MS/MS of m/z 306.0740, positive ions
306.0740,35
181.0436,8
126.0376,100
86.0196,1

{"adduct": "[M+H]+", "formula": "C14H15N3OS2", "fragments": "181.0436 C8H9N2OS+; 126.0376 C6H8NS+", "groups": "thiophene, thiazole, pyrimidine", "smiles": "Cc1nc(Cn2cnc3sc(C)c(C)c3c2=O)sc1C", "instrument": "Bruker timsTOF Pro 2", "collision_energy": "20 eV", "ccs": "168.1"}
